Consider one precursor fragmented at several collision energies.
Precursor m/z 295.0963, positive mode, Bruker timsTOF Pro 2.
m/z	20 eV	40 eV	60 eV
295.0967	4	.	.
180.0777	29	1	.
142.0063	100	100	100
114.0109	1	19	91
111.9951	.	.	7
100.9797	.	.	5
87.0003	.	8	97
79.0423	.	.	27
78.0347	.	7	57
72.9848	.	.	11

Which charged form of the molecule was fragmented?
[M+H]+
Which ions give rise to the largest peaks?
142.0063 C6H5ClNO+; 114.0109 C5H5ClN+; 79.0423 C5H5N+; 78.0347 C5H4N+
What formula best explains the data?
C13H15ClN4O2
Structure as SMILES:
Cc1noc(C2CCN(C(=O)c3cc(Cl)cn3C)C2)n1
